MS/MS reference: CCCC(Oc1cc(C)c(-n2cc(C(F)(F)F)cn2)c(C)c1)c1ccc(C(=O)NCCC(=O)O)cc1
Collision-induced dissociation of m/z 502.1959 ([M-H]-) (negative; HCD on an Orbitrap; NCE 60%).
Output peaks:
146.0607   643
167.0612   223
174.0918   225
195.0556   859
215.0622   146
218.0814   316
227.0556   333
255.0739   999
